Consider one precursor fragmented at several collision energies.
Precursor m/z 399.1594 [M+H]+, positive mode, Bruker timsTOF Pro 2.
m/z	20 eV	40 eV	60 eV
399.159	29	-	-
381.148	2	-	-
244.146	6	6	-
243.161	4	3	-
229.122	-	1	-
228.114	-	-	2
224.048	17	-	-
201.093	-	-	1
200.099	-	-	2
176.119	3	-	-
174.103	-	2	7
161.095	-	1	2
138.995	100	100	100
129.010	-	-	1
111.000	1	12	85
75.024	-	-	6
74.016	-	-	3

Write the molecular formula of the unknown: C21H23ClN4O2. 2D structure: Cc1cc(NC(=O)CCCNC(=O)c2ccc(Cl)cc2)c(C#N)cc1N(C)C.
